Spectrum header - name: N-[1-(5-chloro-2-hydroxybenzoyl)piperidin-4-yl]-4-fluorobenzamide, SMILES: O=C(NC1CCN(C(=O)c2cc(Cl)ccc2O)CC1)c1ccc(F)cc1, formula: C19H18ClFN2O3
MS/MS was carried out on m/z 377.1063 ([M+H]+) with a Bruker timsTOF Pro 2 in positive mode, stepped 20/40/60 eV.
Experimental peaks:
Major [over 30%]: m/z 123.024 [C7H4FO+] / 154.990 [C7H4ClO2+] / 223.125 [C12H16FN2O+] / 377.107 [C19H19ClFN2O3+]
Moderate [5 to 30%]: m/z 84.081 [C5H10N+] / 95.029 [C6H4F+] / 99.000 [C5H4Cl+] / 126.995
Minor [up to 5%]: m/z 72.984 / 206.099 [C12H13FNO+] / 238.063 [C12H13ClNO2+] / 277.007
Collision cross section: 188.5
